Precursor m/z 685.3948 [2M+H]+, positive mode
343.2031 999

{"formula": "C20H26N2O3", "fragments": "343.2031 C20H27N2O3+", "instrument": "Bruker timsTOF Pro 2", "collision_energy": "20/40/60 eV combined", "ccs": "276.3"}
